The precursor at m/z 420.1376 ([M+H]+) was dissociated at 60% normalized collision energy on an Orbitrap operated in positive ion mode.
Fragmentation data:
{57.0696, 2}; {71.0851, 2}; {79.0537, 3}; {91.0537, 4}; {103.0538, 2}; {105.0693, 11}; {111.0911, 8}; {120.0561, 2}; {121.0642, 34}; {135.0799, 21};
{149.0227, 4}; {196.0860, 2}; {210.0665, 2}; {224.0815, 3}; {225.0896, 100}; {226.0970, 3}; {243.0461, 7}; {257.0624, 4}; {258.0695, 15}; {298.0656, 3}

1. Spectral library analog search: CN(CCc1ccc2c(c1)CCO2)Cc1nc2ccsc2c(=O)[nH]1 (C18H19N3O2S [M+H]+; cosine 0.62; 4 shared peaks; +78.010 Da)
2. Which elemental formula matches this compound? C23H21N3O3S
3. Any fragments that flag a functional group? 91.0537 = benzyl/tropylium
4. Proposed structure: COc1cccc(CCC(=O)Nc2ccc3c(c2)Sc2ncccc2C(=O)N3C)c1
5. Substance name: 3-(3-methoxyphenyl)-N-(6-methyl-5-oxo-5,6-dihydropyrido[2,3-b][1,5]benzothiazepin-9-yl)propanamide
